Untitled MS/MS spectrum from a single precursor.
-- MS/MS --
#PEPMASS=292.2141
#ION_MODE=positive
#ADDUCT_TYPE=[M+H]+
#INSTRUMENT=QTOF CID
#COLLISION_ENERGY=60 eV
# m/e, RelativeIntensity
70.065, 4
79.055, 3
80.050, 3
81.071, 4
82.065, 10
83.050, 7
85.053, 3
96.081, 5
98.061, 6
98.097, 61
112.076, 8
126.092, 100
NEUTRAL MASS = 291.2059
PRECURSOR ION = C15H26N5O+
FRAGMENTS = 126.092 C7H12NO+, 112.076 C6H10NO+, 98.097 C6H12N+, 98.061 C5H8NO+, 96.081 C6H10N+, 83.050 C5H7O+, 82.065 C5H8N+, 70.065 C4H8N+
FORMULA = C15H25N5O
RDBE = 6
GROUPS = amide, secondary amine, piperidine
SMILES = C1CCNC(C2CC2)C1C(=O)NCCn1cnnc1CC
NAME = (2R,3R)-2-cyclopropyl-N-[2-(3-ethyl-4H-1,2,4-triazol-4-yl)ethyl]piperidine-3-carboxamide
